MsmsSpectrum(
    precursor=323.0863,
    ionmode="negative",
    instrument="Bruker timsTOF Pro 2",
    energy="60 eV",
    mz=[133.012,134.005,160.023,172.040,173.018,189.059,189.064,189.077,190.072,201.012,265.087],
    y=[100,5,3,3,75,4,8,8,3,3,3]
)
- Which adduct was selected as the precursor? [M-H]-
- Exact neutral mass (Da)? 324.0932
- Possible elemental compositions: C9H18FN6O2PS (+0.7 ppm), C18H16N2O2S (+1.0 ppm), C10H20F3O6P (-4.3 ppm), C10H15ClF2N6O2 (+7.0 ppm); 72 CHNOPSFCl formulas within 10 ppm
- Molecular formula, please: C18H16N2O2S
- What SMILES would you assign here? c1ccccc1-c1csc(NC(=O)C(OC)c2ccccc2)n1
